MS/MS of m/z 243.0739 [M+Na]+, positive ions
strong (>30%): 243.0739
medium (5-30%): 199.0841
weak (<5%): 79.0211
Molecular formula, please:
C11H12N2O3
Assigned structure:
O=C(O)c1cccc(C(=O)N2CCCC2)n1
Instrument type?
Orbitrap ID-X
Collision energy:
20% (normalized)
